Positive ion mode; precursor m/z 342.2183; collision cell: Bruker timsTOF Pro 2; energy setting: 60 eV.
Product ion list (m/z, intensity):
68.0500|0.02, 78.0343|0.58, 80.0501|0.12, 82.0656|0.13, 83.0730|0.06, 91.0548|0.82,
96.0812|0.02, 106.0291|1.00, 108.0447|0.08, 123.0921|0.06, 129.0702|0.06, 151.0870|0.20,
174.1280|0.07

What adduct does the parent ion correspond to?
[M+H]+
Which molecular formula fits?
C20H27N3O2
Molecular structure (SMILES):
N1(Cc2ccc(C(=O)N(C)C)[nH]2)CCCC(CO)(c2ccccc2)C1
